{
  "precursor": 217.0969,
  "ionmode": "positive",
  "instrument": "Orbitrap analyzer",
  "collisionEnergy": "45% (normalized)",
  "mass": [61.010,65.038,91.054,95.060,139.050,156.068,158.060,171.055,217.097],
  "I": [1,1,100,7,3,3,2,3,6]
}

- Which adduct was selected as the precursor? [M+H]+
- Which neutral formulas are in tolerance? C12H12N2O2 (-1.2 ppm), C9H16ClF3 (+1.7 ppm), C7H13ClN6 (+2.8 ppm), C7H12F4N2O (+4.8 ppm)
- Predicted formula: C12H12N2O2
- Fragmentation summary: 171.055 C10H7N2O+, 156.068 C10H8N2+, 139.050 C6H7N2O2+, 95.060 C5H7N2+, 91.054 C7H7+
- Functional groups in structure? carboxylic acid, benzene ring, pyrazole
- Suggested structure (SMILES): Cn1ncc(C(=O)O)c1Cc1ccccc1
